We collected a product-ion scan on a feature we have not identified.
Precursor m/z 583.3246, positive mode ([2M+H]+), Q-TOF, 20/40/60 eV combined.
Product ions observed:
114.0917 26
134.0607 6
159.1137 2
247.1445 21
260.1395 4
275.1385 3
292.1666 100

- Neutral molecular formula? C15H21N3O3
- Which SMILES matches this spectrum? c1nc(C)ccc1CC(=O)N1CCCC1(COC)C(N)=O
